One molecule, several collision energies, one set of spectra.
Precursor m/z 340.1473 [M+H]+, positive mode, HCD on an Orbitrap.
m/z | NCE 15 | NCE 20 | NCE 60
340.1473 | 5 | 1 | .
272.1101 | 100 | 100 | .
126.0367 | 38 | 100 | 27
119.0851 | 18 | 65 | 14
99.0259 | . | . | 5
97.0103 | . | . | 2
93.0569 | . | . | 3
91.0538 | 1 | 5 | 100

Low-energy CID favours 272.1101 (C16H18NOS+), whereas high-energy CID favours 91.0538 (C7H7+).
Fragments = 272.1101 C16H18NOS+, 126.0367 C6H8NS+, 119.0851 C9H11+, 91.0538 C7H7+
Formula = C19H21N3OS
Smiles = CCC(C(=O)NCC(c1ccsc1)n1cccn1)c1ccccc1
